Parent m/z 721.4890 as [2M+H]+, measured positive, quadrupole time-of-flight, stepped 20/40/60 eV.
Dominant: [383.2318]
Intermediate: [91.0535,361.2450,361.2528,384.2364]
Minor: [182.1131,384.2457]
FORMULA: C21H32N2O3
DIAGNOSTIC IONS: 91.0535 = benzyl/tropylium
SMILES: CCCOc1cccc(CCNC(=O)N2CCCC3(CCOCC3)C2)c1
